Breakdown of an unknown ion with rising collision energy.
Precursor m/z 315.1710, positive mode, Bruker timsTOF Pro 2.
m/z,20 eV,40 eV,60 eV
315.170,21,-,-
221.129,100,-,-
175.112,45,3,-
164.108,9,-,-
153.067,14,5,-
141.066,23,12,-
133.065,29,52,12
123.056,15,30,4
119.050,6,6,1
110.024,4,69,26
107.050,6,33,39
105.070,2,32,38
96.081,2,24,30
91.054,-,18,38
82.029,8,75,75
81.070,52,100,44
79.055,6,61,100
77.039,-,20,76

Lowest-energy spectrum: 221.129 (C12H17N2O2+) on top. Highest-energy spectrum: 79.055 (C6H7+) on top.
{"adduct": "[M+H]+", "fragments": "221.129 C12H17N2O2+, 175.112 C12H15O+, 153.067 C7H9N2O2+, 141.066 C6H9N2O2+, 133.065 C9H9O+, 123.056 C6H7N2O+, 110.024 C5H4NO2+, 107.050 C7H7O+", "formula": "C18H22N2O3", "smiles": "c1cccc(OC2CC(N(C)C(=O)c3cc(C)no3)C2(C)C)c1"}
